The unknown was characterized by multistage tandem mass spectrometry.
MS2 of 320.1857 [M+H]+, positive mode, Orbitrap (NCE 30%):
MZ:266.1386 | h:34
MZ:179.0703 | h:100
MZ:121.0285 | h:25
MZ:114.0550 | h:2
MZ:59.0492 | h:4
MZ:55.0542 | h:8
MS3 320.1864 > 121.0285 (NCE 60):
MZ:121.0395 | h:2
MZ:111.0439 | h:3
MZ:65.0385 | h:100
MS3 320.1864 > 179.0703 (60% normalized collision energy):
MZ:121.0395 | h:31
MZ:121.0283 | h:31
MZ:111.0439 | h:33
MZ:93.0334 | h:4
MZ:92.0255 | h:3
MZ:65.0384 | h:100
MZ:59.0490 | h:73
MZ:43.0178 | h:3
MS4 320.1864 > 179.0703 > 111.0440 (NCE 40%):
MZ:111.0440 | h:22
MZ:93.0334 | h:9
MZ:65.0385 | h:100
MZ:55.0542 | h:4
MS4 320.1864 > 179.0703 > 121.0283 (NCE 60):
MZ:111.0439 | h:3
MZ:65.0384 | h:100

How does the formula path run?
C18H26NO4+ -(C11H21NO2)-> C7H5O2+
C18H26NO4+ -(C8H15NO)-> C10H11O3+ -(C4H4O)-> C6H7O2+
C18H26NO4+ -(C8H15NO)-> C10H11O3+ -(C3H6O)-> C7H5O2+
{"formula": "C18H25NO4", "smiles": "COCCOc1ccc(C(=O)N2CCC(OCC3CC3)C2)cc1"}
